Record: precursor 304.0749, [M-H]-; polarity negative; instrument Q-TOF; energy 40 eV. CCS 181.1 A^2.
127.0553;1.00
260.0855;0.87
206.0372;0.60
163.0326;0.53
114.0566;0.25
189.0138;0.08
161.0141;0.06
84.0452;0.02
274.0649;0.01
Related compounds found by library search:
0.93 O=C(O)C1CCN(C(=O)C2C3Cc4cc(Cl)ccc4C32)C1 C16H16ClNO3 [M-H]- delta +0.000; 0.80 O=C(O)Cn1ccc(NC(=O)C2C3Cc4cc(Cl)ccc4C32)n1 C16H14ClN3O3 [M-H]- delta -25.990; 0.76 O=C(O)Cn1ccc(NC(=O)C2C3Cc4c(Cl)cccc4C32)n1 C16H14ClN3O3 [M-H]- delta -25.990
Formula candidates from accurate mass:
C16H16ClNO3 (+1.0 ppm), C15H13F2N3S (+7.7 ppm), C10H21Cl2NO5 (+8.2 ppm); 56 CHNOPSFCl formulas within 10 ppm
MolecularFormula:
C16H16ClNO3
Assign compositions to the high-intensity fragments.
260.0855 C15H15ClNO-; 206.0372 C11H9ClNO-; 189.0138 C11H6ClO-; 163.0326 C10H8Cl-; 127.0553 C10H7-; 114.0566 C5H8NO2-
Functional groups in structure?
carboxylic acid; amide; benzene ring; pyrrolidine; aryl chloride
Any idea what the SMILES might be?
O=C(O)C1CCN(C(=O)C2C3Cc4c(Cl)cccc4C32)C1
